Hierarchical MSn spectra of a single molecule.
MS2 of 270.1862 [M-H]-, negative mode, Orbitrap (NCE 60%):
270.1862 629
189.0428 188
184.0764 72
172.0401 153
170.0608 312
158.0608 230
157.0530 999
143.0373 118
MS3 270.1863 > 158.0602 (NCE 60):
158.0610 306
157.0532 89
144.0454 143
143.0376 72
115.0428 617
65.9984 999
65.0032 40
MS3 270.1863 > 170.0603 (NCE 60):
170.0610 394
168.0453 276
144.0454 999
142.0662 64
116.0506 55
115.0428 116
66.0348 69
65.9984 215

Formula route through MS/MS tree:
C18H24NO- -(C8H16)-> C10H8NO-
C18H24NO- -(C7H16)-> C11H8NO-
1. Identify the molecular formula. C18H25NO
2. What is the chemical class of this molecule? Quinolines and derivatives
3. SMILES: CCCCCCCCCc1cc(=O)c2ccccc2[nH]1
4. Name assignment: 2-Nonylquinolin-4(1h)-One
5. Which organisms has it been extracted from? Ruta graveolens, Pseudomonas aeruginosa
